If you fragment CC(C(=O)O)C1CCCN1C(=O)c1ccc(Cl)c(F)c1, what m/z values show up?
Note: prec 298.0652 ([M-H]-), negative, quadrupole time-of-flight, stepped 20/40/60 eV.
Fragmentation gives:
INTENSE [> 30 %] at m/z 254.0758, 128.9913.
MODERATE [5–30 %] at m/z 108.9844.
FAINT [≤ 5 %] at m/z 298.0644.
Ion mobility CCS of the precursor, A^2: 187.1
